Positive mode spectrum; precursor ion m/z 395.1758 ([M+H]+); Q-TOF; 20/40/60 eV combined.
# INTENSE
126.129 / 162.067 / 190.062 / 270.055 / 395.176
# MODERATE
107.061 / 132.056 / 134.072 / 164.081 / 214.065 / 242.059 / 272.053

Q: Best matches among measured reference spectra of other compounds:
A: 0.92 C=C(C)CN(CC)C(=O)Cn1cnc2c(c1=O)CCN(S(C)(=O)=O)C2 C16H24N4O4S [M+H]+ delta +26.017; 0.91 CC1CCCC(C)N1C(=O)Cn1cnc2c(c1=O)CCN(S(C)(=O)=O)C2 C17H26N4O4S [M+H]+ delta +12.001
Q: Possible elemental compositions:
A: C13H21F3N8O3 (-0.9 ppm), C18H32ClO5P (+2.4 ppm), C18H26N4O4S (+2.7 ppm), C17H28ClF5O2 (-3.2 ppm), C18H23FN4O5 (+8.3 ppm); 111 CHNOPSFCl formulas within 10 ppm
Q: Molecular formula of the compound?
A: C18H26N4O4S
Q: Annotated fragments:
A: 190.062 C9H8N3O2+, 162.067 C8H8N3O+, 126.129 C8H16N+
Q: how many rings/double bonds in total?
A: 8
Q: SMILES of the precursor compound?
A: CS(=O)(=O)N1CCc2c(ncn(CC(=O)N(C3CCCC3)C3CC3)c2=O)C1
